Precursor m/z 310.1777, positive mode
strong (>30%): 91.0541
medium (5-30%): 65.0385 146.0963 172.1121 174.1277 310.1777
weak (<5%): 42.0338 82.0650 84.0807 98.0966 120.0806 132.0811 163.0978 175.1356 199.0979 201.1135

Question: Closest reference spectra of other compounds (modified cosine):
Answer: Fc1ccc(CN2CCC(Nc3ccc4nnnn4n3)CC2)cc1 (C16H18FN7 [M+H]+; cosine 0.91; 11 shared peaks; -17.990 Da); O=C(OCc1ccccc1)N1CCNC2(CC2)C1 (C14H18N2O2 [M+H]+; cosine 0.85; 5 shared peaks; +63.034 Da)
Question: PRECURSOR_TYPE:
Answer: [M+H]+
Question: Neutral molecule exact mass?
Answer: 309.1702
Question: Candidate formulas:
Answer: C16H19N7 (+0.7 ppm), C13H28FN3S2 (-1.4 ppm), C13H20FN7O (-3.0 ppm), C15H29ClFNS (+3.5 ppm); 10 CHNOPSFCl formulas within 5 ppm
Question: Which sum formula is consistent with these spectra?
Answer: C16H19N7
Question: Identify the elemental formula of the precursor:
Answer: C16H20N7+
Question: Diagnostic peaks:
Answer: 91.0541 = benzyl/tropylium
Question: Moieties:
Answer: tertiary amine; benzene ring; piperidine
Question: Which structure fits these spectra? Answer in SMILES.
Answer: c1ccc(CN2CCC(Nc3ccc4nnnn4n3)CC2)cc1
Question: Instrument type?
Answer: Orbitrap ID-X, MSn scans merged into one pseudo-MS2
Question: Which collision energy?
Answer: stepped or merged NCE 15/20/30/40/60
